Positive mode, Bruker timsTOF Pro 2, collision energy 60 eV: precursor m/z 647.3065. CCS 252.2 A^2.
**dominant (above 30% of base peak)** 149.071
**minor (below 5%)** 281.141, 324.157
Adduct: [2M+H]+
Neutral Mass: 323.1495
Formula: C16H17N7O
Smiles: Cn1nnnc1-c1cccc(NC(=O)c2[nH]nc3c2CCCC3)c1
